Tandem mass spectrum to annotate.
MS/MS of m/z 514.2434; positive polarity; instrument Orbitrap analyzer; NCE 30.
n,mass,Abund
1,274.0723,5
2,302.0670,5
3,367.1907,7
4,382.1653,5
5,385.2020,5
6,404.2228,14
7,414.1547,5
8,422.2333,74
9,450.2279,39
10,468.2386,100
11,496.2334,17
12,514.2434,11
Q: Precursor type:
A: [M+H]+
Q: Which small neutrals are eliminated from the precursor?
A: H2O (water) to 496.2334, CH2O2 (formic acid (or H2O + CO)) to 468.2386
Q: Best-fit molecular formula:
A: C28H35NO8
Q: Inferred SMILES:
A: CC(C)=CCCC1(C)Oc2cc3c(c4c2C2C(O4)C(C)(O)CCC21)CN(C(CCC(=O)O)C(=O)O)C3=O
